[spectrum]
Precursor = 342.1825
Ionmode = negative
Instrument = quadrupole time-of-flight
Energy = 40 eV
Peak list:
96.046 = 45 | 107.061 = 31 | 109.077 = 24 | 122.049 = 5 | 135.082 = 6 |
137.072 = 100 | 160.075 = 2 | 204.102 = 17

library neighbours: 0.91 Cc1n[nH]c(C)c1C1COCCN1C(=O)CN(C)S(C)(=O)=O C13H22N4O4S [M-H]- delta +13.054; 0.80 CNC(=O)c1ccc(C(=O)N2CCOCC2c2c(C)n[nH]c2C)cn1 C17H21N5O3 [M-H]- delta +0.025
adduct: [M-H]-
formula: C19H25N3O3
fragments: 204.102 C12H14NO2-, 137.072 C7H9N2O-, 135.082 C9H11O-, 122.049 C6H6N2O-, 109.077 C6H9N2-, 107.061 C6H7N2-, 96.046 C5H6NO-
smiles: Cc1n[nH]c(C)c1C1COCCN1C(=O)c1ccc(C(C)C)cc1O
